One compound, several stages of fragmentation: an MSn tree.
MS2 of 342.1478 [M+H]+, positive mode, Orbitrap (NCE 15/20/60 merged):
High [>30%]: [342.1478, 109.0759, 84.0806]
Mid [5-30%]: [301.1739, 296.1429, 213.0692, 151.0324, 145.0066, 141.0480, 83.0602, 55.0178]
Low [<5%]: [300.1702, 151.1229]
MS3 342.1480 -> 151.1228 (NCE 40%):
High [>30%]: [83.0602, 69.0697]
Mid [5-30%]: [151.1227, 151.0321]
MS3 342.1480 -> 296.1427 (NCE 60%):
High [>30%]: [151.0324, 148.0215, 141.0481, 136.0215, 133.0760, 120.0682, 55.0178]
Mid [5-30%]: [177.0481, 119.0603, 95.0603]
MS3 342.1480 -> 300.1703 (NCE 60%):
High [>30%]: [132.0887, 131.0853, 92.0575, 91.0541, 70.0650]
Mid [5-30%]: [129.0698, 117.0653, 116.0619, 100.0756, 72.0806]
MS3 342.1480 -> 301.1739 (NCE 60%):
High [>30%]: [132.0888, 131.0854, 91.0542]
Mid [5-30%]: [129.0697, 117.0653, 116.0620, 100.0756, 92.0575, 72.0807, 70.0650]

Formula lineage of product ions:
C15H24N3O4S+ -(C6H9NO4S)-> C9H15N2+
C15H24N3O4S+ -(CH2O2)-> C14H22N3O2S+
- Which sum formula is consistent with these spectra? C15H23N3O4S
- What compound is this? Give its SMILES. C1(c2nn(C)cc2S(=O)(=O)N2CCCCC2C(=O)O)CCCC1
